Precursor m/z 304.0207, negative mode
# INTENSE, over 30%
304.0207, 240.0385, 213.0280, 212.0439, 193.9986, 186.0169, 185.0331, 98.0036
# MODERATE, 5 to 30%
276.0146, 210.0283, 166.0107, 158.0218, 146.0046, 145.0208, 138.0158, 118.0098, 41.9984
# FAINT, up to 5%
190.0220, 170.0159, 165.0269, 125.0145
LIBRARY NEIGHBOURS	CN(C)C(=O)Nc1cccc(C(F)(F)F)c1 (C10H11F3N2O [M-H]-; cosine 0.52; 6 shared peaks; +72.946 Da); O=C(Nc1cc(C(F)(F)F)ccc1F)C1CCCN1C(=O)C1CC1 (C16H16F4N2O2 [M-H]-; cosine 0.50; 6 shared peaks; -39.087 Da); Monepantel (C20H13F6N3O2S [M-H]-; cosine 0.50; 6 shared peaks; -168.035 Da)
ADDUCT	[M-H]-
NEUTRAL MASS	305.0291
FORMULA	C10H7ClF3N5O
PRECURSOR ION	C10H6ClF3N5O-
FRAGMENTS	193.9986 C7H4ClF3N-; 186.0169 C8H3F3NO-; 166.0107 C8H2F2NO-; 158.0218 C7H3F3N-; 138.0158 C7H2F2N-
DIAGNOSTIC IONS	41.9984 = cyanate
SMILES	O=C(Cn1cnnn1)Nc1cc(C(F)(F)F)ccc1Cl
INSTRUMENT	Orbitrap ID-X, MSn scans merged into one pseudo-MS2
COLLISION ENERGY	stepped or merged NCE 20/30/40/60
